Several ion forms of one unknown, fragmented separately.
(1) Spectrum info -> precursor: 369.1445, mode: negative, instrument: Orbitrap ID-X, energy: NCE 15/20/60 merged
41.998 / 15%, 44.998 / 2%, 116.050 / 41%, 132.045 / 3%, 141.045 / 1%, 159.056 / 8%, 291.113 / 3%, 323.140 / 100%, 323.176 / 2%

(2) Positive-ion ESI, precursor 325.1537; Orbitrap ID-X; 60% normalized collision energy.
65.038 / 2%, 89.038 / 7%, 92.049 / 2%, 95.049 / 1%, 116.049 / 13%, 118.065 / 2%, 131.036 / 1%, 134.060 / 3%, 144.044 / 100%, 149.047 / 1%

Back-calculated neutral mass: 324.1463 from 369.1445 as [M+HCOO]-; 324.1464 from 325.1537 as [M+H]+.
What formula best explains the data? C19H20N2O3
Which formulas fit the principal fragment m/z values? from the [M+HCOO]- precursor, 323.140 C19H19N2O3-; 291.113 C18H15N2O2-; 159.056 C9H7N2O-; 116.050 C8H6N-; 41.998 CNO-
Connectivity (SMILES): COc1cccc(C(CNC(=O)c2cc3ccccc3[nH]2)OC)c1
